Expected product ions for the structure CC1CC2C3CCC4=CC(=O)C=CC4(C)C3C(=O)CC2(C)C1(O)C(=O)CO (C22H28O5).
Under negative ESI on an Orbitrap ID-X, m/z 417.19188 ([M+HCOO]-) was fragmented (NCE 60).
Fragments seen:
163.07620  100 C10H11O2-
137.06060  87 C8H9O2-
151.07618  47 C9H11O2-
150.06840  24 C9H10O2-
165.09177  20 C10H13O2-
136.05281  20 C8H8O2-
299.16460  17 C19H23O3-
135.08142  16 C9H11O-
